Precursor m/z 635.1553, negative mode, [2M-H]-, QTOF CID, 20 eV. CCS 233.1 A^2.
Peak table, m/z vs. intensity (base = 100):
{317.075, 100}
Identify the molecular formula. C11H18N4O3S2. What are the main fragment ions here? 317.075 C11H17N4O3S2-.
